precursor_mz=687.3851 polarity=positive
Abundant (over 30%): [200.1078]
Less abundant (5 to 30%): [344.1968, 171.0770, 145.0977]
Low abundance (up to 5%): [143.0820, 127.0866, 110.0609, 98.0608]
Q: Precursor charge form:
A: [2M+H]+
Q: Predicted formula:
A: C19H25N3O3
Q: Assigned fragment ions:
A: 344.1968 C19H26N3O3+; 200.1078 C13H14NO+; 171.0770 C7H11N2O3+; 145.0977 C6H13N2O2+
Q: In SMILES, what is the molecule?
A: CC(C)(C)c1ccc2cc(C(=O)N3CCC(O)(C(N)=O)CC3)[nH]c2c1
Q: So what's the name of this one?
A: 1-(6-tert-butyl-1H-indole-2-carbonyl)-4-hydroxypiperidine-4-carboxamide
Q: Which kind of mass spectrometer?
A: Bruker timsTOF Pro 2
Q: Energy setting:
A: 60 eV
Q: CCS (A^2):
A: 258.8
